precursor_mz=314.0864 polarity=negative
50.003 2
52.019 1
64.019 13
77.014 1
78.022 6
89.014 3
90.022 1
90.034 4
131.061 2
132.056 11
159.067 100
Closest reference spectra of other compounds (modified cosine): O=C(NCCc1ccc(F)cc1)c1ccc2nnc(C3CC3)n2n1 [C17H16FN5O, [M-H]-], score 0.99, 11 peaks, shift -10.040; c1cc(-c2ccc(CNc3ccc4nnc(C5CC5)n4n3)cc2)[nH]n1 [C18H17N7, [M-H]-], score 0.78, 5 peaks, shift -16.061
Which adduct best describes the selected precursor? [M-H]-
Formulas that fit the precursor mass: C17H15ClFN3 (-0.6 ppm), C11H23Cl2N3OS (-0.7 ppm), C15H11F2N5O (+1.6 ppm); 20 CHNOPSFCl formulas within 5 ppm
Give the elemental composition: C15H11F2N5O
Parent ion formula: C15H10F2N5O-
Determine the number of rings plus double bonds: 12
Proposed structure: O=C(Nc1ccc(F)c(F)c1)c1ccc2nnc(C3CC3)n2n1
MS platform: Orbitrap ID-X
CE: NCE 60%
